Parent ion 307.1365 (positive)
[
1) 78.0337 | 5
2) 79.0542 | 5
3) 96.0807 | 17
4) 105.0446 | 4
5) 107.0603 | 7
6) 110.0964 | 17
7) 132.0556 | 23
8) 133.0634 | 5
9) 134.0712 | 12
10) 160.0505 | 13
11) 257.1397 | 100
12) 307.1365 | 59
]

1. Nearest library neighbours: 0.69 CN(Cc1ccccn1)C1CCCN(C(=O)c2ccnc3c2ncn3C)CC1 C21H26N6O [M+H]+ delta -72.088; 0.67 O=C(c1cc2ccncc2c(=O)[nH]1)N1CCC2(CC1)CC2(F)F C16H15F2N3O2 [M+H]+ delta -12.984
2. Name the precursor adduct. [M+H]+
3. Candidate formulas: C15H16F2N4O (0.0 ppm), C10H22N6OS2 (-1.4 ppm), C17H20ClFN2 (-2.2 ppm), C12H23ClN4OS (+3.6 ppm), C10H16F6N4 (+4.3 ppm); 17 CHNOPSFCl formulas within 5 ppm
4. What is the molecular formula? C15H16F2N4O
5. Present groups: amide, pyridine, piperidine, pyrazole
6. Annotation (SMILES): O=C(Cn1ncc2ncccc21)N1CCC2(CC1)CC2(F)F
7. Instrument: Orbitrap ID-X, MSn scans merged into one pseudo-MS2
8. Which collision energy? merged NCE 20/40/45/60
